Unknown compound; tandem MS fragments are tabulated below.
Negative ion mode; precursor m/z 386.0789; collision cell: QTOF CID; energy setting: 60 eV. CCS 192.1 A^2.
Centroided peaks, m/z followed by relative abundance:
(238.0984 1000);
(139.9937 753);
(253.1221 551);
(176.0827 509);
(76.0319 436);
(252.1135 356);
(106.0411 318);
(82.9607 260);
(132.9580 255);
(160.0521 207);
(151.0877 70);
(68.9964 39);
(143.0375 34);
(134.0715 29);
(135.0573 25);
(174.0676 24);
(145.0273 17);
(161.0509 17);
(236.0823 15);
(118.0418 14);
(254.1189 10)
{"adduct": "[M-H]-", "formula": "C16H16F3N3O3S", "name": "N-[6-methyl-2-(propan-2-yl)pyrimidin-4-yl]-4-trifluoromethanesulfonylbenzamide", "smiles": "Cc1cc(NC(=O)c2ccc(S(=O)(=O)C(F)(F)F)cc2)nc(C(C)C)n1"}
